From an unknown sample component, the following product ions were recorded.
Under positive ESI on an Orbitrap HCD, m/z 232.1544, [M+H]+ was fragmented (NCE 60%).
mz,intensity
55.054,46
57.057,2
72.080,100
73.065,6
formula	C11H21NO4
smiles	COC(=O)C(NC(=O)C(O)C(C)C)C(C)C
